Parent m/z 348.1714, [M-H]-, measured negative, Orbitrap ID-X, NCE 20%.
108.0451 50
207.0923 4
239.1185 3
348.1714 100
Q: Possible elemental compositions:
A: C21H23N3O2 (-1.0 ppm), C12H25FN7O2P (-1.3 ppm), C13H25ClFN7O (-1.8 ppm), C16H26F3N3S (-3.7 ppm); 19 CHNOPSFCl formulas within 5 ppm
Q: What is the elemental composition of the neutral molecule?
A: C21H23N3O2
Q: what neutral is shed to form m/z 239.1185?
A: C6H7NO
Q: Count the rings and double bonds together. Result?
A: 12
Q: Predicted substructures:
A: amide, benzene ring, pyridine, indole, piperidine
Q: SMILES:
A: C1(COc2ccnc(C)c2)CCN(C(=O)c2cc3ccccc3[nH]2)CC1
